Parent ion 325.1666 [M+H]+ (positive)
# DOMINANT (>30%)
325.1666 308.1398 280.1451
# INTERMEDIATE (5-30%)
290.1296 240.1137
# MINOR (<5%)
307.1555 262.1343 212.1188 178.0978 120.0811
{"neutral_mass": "324.1586", "formula": "C18H20N4O2", "smiles": "Cc1ccccc1C(N)C(=O)Nc1ccc(NC(=O)C2CC2)nc1", "instrument": "Bruker timsTOF Pro 2", "collision_energy": "20 eV"}
